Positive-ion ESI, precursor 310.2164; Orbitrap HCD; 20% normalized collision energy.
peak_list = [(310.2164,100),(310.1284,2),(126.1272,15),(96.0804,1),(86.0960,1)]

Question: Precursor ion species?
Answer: [M+H]+
Question: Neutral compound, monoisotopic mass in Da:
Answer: 309.2093
Question: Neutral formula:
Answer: C21H27NO
Question: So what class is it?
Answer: Diphenylmethanes
Question: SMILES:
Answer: CC(COc1ccccc1Cc1ccccc1)N1CCCCC1
Question: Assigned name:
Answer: Benproperine
